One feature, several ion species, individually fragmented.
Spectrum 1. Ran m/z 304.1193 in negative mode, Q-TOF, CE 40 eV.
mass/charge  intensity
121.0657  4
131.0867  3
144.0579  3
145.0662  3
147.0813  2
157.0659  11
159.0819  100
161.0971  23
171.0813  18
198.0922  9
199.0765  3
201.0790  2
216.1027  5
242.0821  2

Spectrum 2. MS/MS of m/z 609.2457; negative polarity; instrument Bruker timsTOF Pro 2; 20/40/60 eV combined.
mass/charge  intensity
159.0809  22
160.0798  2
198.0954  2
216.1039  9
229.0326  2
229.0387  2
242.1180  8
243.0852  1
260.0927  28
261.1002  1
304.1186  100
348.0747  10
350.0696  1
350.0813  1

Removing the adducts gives 305.1266 from 304.1193 as [M-H]-, 305.1265 from 609.2457 as [2M-H]-.
Anyone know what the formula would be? C16H19NO5. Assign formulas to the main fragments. from the [M-H]- precursor, 198.0922 C13H12NO-; 171.0813 C12H11O-; 161.0971 C11H13O-; 159.0819 C11H11O-; 157.0659 C11H9O-. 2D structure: Cc1ccc(C)c2c(C)c(C(=O)NC(C(=O)O)C(C)O)oc12.
